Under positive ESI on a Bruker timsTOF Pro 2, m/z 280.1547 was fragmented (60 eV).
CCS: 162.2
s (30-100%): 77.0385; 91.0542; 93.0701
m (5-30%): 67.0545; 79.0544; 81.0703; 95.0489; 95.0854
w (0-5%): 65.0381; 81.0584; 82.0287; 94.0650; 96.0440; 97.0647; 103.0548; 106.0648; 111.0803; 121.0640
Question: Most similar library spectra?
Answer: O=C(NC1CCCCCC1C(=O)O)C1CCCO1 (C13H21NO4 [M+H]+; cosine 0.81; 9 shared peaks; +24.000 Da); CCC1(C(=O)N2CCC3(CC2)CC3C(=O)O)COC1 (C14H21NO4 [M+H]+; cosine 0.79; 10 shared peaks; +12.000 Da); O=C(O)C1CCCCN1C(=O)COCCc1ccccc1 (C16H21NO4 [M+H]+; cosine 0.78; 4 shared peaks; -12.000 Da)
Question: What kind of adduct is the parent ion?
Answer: [M+H]+
Question: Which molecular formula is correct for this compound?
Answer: C15H21NO4
Question: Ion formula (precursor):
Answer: C15H22NO4+
Question: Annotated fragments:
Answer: 93.0701 C7H9+, 91.0542 C7H7+, 79.0544 C6H7+, 77.0385 C6H5+, 67.0545 C5H7+
Question: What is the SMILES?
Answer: O=C(NC1CC2CC2(C(=O)O)C1)C1CC2CCC(C1)O2
